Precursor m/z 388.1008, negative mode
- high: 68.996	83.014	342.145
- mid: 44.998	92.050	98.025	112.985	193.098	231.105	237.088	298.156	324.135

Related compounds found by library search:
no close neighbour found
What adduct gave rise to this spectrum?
[M+Cl]-
Which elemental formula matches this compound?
C15H20FN5O2S
Top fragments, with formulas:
231.105 C12H12FN4-
Anyone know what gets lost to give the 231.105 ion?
C3H8ClNO2S
Connectivity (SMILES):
CC(C)NS(=O)(=O)N1CCN(c2ncnc3c(F)cccc23)CC1
Which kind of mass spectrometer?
Orbitrap ID-X, MSn scans merged into one pseudo-MS2
Which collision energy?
merged NCE 15/20/40/60
